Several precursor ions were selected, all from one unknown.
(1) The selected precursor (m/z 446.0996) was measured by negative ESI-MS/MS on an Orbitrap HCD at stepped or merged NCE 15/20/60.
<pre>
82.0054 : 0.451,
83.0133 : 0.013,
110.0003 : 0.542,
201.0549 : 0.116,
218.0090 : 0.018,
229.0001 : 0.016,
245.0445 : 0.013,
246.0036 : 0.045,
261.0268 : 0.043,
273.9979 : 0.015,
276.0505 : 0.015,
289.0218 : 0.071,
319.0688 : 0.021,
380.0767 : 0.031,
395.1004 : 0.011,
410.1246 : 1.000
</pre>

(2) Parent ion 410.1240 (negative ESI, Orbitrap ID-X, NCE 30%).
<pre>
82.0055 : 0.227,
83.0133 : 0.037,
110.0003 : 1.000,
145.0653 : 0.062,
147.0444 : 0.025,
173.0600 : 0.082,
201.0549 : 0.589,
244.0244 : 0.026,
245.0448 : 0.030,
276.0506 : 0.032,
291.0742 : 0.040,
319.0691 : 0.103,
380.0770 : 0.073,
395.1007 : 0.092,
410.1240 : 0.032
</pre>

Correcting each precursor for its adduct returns 411.1302 from 446.0996 as [M+Cl]-; 411.1313 from 410.1240 as [M-H]-.
Which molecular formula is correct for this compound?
C22H21NO7
MS2 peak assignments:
from the [M-H]- precursor, 395.1007 C21H17NO7-, 319.0691 C15H13NO7-, 201.0549 C12H9O3-, 110.0003 C5H2O3-, 82.0055 C4H2O2-
Structure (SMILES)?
COc1cc(NC(=O)c2cc(=O)c(OCc3ccccc3)co2)cc(OC)c1OC
